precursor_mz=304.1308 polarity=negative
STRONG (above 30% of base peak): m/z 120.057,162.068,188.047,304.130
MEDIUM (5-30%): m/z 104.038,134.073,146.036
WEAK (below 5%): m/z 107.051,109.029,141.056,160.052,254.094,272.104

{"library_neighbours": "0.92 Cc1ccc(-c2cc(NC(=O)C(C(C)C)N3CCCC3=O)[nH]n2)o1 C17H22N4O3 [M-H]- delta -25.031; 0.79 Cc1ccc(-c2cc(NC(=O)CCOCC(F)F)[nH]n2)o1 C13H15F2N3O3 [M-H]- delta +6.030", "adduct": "[M-H]-", "formula": "C15H19N3O4", "precursor_ion": "C15H18N3O4-", "smiles": "COC(=O)CCCCC(=O)Nc1cc(-c2ccc(C)o2)n[nH]1", "instrument": "Bruker timsTOF Pro 2", "collision_energy": "20/40/60 eV combined", "ccs": "182.2"}
